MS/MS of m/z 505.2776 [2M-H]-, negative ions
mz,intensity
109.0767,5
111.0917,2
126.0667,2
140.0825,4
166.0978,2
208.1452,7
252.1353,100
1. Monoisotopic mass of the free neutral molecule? 253.1426
2. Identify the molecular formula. C12H19N3O3
3. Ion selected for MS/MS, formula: C24H37N6O6-
4. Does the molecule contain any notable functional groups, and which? carboxylic acid, pyrrolidine
5. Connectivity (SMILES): O=C(O)CC1CN(c2nc(C(C)C)no2)CC1C
6. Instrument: Bruker timsTOF Pro 2
7. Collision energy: 20/40/60 eV combined
8. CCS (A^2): 258.4
